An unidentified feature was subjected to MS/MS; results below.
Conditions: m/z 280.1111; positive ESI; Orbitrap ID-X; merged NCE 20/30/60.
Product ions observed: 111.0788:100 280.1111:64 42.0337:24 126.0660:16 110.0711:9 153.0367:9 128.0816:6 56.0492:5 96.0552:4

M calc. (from [M+H]+): 280.1111 - 1.0073 = 279.1038 Da
12 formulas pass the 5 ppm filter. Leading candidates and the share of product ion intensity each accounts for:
C13H17N3O2S -1.2 ppm, 100%
C8H18ClN7S +1.9 ppm, 82%
C11H11F2N7 -2.1 ppm, 82%
C10H15F2N3O4 +2.7 ppm, 95%
Of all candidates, C13H17N3O2S explains the product ions best (-1.2 ppm, RDBE 7).
Assigned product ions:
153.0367 C8H9OS+, loss of C5H9N3O
111.0788 C5H9N3+, loss of C8H9O2S
110.0711 C5H8N3+, loss of C8H10O2S
96.0552 C4H6N3+, loss of C9H12O2S
Output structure Cc1ccc(S(=O)(=O)Cc2nnc(C)n2C)cc1C, formula C13H17N3O2S.
